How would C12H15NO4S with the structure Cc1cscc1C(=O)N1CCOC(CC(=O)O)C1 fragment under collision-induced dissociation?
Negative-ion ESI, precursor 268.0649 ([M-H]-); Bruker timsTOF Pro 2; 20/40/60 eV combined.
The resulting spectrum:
97.012 89 C5H5S-
141.002 100
184.044 7 C8H10NO2S-
209.053 3 C10H11NO2S-
224.076 11 C11H14NO2S-
268.066 25 C12H14NO4S-
